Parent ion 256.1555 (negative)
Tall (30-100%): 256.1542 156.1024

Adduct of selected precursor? [M-H]-. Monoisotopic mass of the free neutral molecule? 257.1627. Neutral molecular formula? C13H23NO4. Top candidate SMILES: CC(C)(C)OC(=O)N1CCCC(CCC(=O)O)C1. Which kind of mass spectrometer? Orbitrap ID-X. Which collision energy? stepped or merged NCE 20/45/60.
